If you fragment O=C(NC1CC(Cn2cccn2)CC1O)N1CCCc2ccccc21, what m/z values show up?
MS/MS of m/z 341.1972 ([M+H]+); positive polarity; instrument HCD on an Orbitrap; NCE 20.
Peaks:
30-100%: 134.0964 [C9H12N+]	208.1083 [C10H14N3O2+]	323.1872 [C19H23N4O+]
5-30%: 69.0446 [C3H5N2+]	147.0917 [C9H11N2+]	190.0976 [C10H12N3O+]
0-5%: 160.0757 [C10H10NO+]	341.1976 [C19H25N4O2+]
